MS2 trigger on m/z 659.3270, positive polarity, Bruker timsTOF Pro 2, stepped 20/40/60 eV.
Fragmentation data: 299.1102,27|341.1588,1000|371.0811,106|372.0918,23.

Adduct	[2M+Na]+
Formula	C16H22N4O3
Fragments	341.1588 C16H22N4NaO3+
